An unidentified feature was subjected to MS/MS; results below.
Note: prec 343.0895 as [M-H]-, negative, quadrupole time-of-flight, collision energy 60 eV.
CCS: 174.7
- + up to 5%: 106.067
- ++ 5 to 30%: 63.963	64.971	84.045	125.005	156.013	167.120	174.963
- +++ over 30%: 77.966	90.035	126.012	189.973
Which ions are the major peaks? 189.973 C6H5ClNO2S-, 77.966 NO2S-, 63.963 O2S-
What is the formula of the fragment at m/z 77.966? NO2S-
The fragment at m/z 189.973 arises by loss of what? C9H15NO
What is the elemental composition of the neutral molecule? C15H21ClN2O3S
In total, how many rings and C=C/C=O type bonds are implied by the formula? 6
What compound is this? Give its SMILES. O=S(=O)(NC1CCCC1N1CCC(O)C1)c1ccccc1Cl
Identified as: 2-chloro-N-[(1R,2S)-2-(3-hydroxypyrrolidin-1-yl)cyclopentyl]benzene-1-sulfonamide
